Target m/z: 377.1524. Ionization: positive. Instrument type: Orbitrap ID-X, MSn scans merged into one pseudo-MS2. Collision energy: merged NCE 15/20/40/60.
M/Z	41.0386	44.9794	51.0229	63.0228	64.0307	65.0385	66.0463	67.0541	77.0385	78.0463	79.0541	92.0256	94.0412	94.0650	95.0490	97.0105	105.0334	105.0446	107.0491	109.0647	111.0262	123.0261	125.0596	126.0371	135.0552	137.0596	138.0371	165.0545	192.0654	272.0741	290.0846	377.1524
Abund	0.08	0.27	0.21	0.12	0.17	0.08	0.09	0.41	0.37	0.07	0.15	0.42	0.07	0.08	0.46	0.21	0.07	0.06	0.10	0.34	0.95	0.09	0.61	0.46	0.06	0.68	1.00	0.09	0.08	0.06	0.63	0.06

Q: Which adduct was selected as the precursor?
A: [M+H]+
Q: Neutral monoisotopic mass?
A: 376.1457
Q: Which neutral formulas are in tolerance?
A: C17H26FO6P (+0.1 ppm), C19H24N2O4S (-1.5 ppm), C20H25O5P (+3.1 ppm), C15H27ClF2O6 (-3.5 ppm), C13H29ClN2O6S (+4.4 ppm); 57 CHNOPSFCl formulas within 5 ppm
Q: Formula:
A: C19H24N2O4S
Q: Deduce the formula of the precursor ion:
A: C19H25N2O4S+
Q: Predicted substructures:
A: amide, methoxy, tertiary amine, benzene ring, morpholine, thiophene
Q: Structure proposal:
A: COc1cccc(OCC(=O)NCC(c2cccs2)N2CCOCC2)c1
